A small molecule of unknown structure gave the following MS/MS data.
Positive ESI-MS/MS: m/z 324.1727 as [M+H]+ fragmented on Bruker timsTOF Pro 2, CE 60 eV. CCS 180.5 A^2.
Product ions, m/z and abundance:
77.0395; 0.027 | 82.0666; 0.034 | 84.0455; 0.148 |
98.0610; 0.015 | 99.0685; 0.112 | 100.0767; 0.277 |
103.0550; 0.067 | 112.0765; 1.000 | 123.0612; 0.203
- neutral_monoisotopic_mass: 323.1645
- Parent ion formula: C16H23FN3O3+
- Fragment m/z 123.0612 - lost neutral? C8H15N3O3
- Formula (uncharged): C16H22FN3O3
- What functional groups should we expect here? amide; tertiary amine; benzene ring; morpholine; aryl fluoride
- Proposed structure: Cc1ccc(CNC(=O)CN2CCOC(C)C2C(N)=O)cc1F
- Compound: (2R,3S)-4-({[(3-fluoro-4-methylphenyl)methyl]carbamoyl}methyl)-2-methylmorpholine-3-carboxamide
